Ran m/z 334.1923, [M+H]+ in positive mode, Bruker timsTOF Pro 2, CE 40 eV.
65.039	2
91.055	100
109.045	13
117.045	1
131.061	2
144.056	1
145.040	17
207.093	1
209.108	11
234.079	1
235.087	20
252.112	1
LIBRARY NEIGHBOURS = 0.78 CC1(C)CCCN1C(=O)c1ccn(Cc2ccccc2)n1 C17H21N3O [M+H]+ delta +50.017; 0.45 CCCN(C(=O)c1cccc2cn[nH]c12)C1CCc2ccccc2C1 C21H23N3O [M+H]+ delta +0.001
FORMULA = C21H23N3O
FRAGMENTS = 235.087 C15H11N2O+, 145.040 C8H5N2O+, 91.055 C7H7+
SMILES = O=C(c1cn2ccccc2n1)N(Cc1ccccc1)C1CCCCC1
